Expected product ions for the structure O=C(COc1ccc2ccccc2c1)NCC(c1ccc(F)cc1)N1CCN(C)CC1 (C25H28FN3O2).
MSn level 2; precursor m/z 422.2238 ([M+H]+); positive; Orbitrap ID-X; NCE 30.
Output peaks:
101.1072, 100% = C5H13N2+
150.0713, 60% = C9H9FN+
322.1238, 37% = C20H17FNO2+
138.0713, 36% = C8H9FN+
157.0647, 35% = C11H9O+
185.0597, 9% = C12H9O2+
422.2227, 3% = C25H29FN3O2+
